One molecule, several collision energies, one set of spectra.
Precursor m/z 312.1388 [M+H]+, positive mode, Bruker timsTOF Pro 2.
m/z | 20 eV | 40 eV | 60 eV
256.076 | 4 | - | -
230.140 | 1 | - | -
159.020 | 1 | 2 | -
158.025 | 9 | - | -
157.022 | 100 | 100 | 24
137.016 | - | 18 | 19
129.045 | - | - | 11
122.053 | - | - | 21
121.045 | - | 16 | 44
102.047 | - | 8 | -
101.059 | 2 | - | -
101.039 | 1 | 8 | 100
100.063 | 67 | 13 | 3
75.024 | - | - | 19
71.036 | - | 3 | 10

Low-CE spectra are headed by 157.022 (C8H7ClF+); high-CE spectra are headed by 101.039 (C8H5+).
Which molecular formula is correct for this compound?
C14H19ClFN5
Enter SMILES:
c1(F)ccc(C(C)NCc2nnnn2C(C)(C)C)c(Cl)c1
